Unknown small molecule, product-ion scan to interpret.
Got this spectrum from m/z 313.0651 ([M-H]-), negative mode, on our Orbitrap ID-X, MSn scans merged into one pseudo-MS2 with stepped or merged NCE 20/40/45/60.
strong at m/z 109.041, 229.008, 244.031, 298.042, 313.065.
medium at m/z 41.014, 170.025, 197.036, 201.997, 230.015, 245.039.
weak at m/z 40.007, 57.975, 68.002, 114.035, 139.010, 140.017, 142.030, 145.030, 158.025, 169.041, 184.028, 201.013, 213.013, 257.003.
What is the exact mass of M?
314.0725
What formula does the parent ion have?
C16H13N2O3S-
Main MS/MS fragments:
298.042 C15H10N2O3S-, 244.031 C12H8N2O2S-, 229.008 C11H5N2O2S-
Identify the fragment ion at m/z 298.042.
C15H10N2O3S-
Losses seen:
CH3 (a methyl radical) to 298.042
Q: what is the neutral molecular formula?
C16H14N2O3S
Ring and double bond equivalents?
11
Which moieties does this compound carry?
amide, methoxy, benzene ring, furan, thiazole
Structure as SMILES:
c12ccc(OC)cc1cc(-c1csc(NC(=O)C3CC3)n1)o2
